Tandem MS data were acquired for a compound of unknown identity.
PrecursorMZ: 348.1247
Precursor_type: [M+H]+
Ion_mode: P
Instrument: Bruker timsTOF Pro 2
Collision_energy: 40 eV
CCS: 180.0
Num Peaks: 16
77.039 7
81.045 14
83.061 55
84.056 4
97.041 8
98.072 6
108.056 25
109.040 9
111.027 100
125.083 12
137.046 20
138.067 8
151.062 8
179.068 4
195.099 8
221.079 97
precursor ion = C14H18N7O2S+
formula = C14H17N7O2S
rdbe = 10
groups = urea, thiophene
smiles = Cc1nc(Cn2nnc(NC(=O)NCCc3cccs3)c2C)no1
